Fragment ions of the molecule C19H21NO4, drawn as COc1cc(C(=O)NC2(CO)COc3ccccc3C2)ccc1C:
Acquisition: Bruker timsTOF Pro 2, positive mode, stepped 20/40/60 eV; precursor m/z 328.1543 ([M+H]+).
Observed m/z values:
mz[77.039]=0.07 mz[91.055]=0.27 mz[105.070]=0.02 mz[106.042]=0.03 mz[107.049]=0.03 mz[115.055]=0.03 mz[121.065]=0.14 mz[145.065]=0.06 mz[149.061]=1.00 mz[310.144]=0.06 mz[328.155]=0.09
